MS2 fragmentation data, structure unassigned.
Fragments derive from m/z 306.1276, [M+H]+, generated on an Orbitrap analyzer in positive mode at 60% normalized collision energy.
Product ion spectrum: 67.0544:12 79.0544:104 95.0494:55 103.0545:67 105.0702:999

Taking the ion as [M+H]+, the neutral mass is 306.1276 - 1.0073 = 305.1203 Da.
20 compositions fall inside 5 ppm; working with C15H19N3O2S (+1.7 ppm; RDBE 8).
How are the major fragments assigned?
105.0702 C8H9+, loss of C7H11N3O2S
103.0545 C8H7+, loss of C7H13N3O2S
79.0544 C6H7+, loss of C9H13N3O2S
Annotation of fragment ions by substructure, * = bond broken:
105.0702 *Cc1ccccc1C
103.0545 *Cc1ccccc1C
79.0544 *c1ccccc1*
Structure: Cc1ccccc1CSc1n[nH]c(=O)n1CC1CCCO1 (C15H19N3O2S).
